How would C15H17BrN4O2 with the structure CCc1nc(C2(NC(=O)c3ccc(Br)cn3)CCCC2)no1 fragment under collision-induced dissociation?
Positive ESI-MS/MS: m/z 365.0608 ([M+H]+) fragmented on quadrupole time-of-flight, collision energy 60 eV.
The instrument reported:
155.9450 100
109.0767 9
183.9400 8
173.9556 3
76.0185 3
Collision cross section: 176.7
